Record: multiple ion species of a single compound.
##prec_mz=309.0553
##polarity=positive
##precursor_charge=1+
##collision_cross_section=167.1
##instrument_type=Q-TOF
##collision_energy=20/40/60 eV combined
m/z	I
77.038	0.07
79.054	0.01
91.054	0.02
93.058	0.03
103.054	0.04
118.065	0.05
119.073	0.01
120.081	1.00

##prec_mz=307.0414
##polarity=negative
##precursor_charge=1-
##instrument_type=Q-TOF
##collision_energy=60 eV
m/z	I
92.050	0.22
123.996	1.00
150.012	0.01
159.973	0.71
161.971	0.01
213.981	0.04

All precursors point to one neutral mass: 308.0480 from 309.0553 as [M+H]+, 308.0487 from 307.0414 as [M-H]-.
Which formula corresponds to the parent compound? C15H14Cl2N2O
Exercise: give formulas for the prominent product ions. from the [M+H]+ precursor, 120.081 C8H10N+; 118.065 C8H8N+; 103.054 C8H7+; 77.038 C6H5+
What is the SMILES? CC(Nc1ccccc1)C(=O)Nc1ccc(Cl)cc1Cl
